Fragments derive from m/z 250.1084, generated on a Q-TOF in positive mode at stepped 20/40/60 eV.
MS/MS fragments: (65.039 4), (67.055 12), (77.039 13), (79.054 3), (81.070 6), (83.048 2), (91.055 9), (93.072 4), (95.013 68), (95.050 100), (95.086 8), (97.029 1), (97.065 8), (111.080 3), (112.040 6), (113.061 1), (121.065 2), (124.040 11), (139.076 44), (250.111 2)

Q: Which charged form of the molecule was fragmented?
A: [M+H-H2O]+
Q: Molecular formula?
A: C13H17NO5
Q: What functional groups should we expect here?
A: carboxylic acid, amide, furan
Q: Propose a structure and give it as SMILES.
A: O=C(NCC(C(=O)O)C1CCOCC1)c1ccco1
